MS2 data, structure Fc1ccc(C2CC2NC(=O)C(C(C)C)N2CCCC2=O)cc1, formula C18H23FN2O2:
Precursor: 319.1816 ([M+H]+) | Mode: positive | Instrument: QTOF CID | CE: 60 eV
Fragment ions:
* (69.034 323)
* (70.066 92)
* (72.081 252)
* (84.081 27)
* (86.060 921)
* (98.061 365)
* (112.113 96)
* (140.108 999)
CCS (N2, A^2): 180.9
